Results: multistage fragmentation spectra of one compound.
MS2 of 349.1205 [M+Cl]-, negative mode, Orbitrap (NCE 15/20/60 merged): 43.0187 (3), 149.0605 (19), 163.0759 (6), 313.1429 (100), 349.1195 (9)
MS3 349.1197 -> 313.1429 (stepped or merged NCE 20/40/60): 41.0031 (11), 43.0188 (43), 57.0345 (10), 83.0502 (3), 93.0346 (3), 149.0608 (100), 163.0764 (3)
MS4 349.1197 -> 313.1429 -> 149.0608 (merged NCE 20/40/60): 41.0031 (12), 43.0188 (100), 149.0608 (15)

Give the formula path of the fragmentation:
C19H22ClO4- -(ClH)-> C19H21O4- -(C10H12O2)-> C9H9O2-
Formula: C19H22O4
Class: Phenylpropanoids and polyketides > Diarylheptanoids > Linear diarylheptanoids
Name: Platyphyllonol
Smiles: O=C(CCc1ccc(O)cc1)CC(O)CCc1ccc(O)cc1
